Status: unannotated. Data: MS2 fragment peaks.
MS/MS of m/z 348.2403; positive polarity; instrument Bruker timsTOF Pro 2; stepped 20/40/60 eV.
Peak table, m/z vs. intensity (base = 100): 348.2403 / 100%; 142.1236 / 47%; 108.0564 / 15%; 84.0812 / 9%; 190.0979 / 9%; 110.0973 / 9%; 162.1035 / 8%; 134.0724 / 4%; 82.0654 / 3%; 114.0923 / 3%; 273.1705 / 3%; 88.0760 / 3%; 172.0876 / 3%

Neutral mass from [M+H]+: 348.2403 - 1.0073 = 347.2330 Da.
Entry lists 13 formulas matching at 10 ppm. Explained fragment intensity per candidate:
C15H30FN5O3 -0.7 ppm, 89%
C16H34N3O3P -2.2 ppm, 77%
C18H29N5O2 +2.6 ppm, 100%
Most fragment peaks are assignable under C18H29N5O2, so it is kept (+2.6 ppm, RDBE 7).
Proposed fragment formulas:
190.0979 C10H12N3O+, loss of C8H18N2O
142.1236 C8H16NO+, loss of C10H14N4O
110.0973 C7H12N+, loss of C11H18N4O2
108.0564 C5H6N3+, loss of C13H24N2O2
84.0812 C5H10N+, loss of C13H20N4O2; tetrahydropyridinium (piperidine type)
Fragment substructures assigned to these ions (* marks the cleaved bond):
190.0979 *C(=O)C1CCN(c2cnccn2)CC1
142.1236 *C1CCCN(CCOC)C1
110.0973 *CCN1CCCC(*)C1
Answer: C18H29N5O2, COCCN1CCCC(NC(=O)C2CCN(c3cnccn3)CC2)C1
